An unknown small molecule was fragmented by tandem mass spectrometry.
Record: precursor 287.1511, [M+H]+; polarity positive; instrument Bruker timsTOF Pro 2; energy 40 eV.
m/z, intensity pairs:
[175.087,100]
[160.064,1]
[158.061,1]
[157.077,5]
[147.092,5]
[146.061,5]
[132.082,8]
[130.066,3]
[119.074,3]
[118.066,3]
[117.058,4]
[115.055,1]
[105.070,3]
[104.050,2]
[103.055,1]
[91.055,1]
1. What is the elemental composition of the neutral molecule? C15H18N4O2
2. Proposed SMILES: CC(C)c1noc(CNc2ccc3c(c2)CCNC3=O)n1
3. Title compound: 6-({[3-(propan-2-yl)-1,2,4-oxadiazol-5-yl]methyl}amino)-1,2,3,4-tetrahydroisoquinolin-1-one
